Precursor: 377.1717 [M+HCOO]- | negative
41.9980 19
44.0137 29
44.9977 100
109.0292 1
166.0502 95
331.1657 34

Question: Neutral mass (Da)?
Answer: 332.1736
Question: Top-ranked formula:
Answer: C18H24N2O4
Question: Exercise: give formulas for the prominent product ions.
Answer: 331.1657 C18H23N2O4-, 166.0502 C8H8NO3-, 44.0137 CH2NO-
Question: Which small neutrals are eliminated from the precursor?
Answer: CH2O2 (formic acid from the adduct) to 331.1657
Question: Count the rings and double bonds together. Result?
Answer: 8
Question: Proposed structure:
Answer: CCCCOc1ccc(NC(=O)NCCC(O)c2ccoc2)cc1
Question: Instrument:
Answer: Orbitrap ID-X
Question: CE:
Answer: NCE 20
